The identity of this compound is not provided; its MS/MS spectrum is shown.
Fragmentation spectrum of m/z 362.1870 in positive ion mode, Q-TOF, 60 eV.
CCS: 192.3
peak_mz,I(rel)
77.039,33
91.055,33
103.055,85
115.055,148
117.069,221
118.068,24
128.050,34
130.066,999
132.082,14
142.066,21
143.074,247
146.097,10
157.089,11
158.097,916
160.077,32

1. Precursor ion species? [M+H]+
2. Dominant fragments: 158.097 C11H12N+, 143.074 C10H9N+, 130.066 C9H8N+, 117.069 C9H9+, 115.055 C9H7+
3. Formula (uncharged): C22H23N3O2
4. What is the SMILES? CCn1cc(CC(=O)N2CCc3c(cccc3C(N)=O)C2)c2ccccc21
